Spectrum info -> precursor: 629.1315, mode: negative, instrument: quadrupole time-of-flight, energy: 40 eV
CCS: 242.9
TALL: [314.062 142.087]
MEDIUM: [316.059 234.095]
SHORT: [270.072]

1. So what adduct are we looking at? [2M-H]-
2. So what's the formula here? C14H18ClNO3S
3. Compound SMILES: CC1C(C(=O)O)CCCN1C(=O)CCc1cc(Cl)cs1
